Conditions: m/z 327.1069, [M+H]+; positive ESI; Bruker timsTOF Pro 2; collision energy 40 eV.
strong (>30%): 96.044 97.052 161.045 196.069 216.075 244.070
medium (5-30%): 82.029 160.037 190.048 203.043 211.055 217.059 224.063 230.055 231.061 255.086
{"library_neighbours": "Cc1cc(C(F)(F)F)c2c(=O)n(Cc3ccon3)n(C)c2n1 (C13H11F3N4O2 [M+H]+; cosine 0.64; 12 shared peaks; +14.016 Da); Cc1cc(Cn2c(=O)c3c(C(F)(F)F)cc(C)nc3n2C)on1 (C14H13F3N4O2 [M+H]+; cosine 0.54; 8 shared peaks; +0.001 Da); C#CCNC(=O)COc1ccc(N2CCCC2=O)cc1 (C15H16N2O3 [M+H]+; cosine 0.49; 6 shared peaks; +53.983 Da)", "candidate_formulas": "C16H17ClF2N2O (-0.4 ppm), C14H13F3N4O2 (+1.7 ppm), C10H20FN4O3PS (+5.7 ppm), C11H19F5O3S (+6.5 ppm), C12H12F6N4 (+9.2 ppm); 70 CHNOPSFCl formulas within 10 ppm", "formula": "C14H13F3N4O2", "fragments": "255.086 C11H10F3N4+, 244.070 C10H9F3N3O+, 230.055 C9H7F3N3O+, 224.063 C10H8F2N3O+, 216.075 C9H9F3N3+, 96.044 C5H6NO+, 82.029 C4H4NO+", "smiles": "C(c1cc(C)on1)n1c(=O)c2c(C(F)(F)F)cc(C)nc2n1C"}
